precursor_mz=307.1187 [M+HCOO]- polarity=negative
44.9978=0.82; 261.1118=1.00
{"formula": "C15H18O4", "precursor_ion": "C16H19O6-", "fragments": "44.9978 CHO2-", "rdbe": "7", "np_class": "Terpenoids / Sesquiterpenoids", "smiles": "C=C1C(=O)OC2CC3(C)C(O)C(=O)C=C(C)C3CC12", "name": "8-hydroxy-5,8a-dimethyl-3-methylidene-3a,4,4a,8,9,9a-hexahydrobenzo[f][1]benzofuran-2,7-dione", "instrument": "Orbitrap ID-X", "collision_energy": "15% (normalized)"}
